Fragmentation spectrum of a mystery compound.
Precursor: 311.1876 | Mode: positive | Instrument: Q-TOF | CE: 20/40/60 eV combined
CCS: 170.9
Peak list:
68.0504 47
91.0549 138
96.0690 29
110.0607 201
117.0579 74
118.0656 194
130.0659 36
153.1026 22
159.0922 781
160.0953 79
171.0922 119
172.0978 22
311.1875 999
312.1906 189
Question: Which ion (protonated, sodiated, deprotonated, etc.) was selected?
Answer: [M+H]+
Question: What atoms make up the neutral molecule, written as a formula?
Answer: C18H22N4O
Question: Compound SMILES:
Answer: Cc1noc(C)c1CN(C)Cc1cnc(C)n1-c1ccccc1
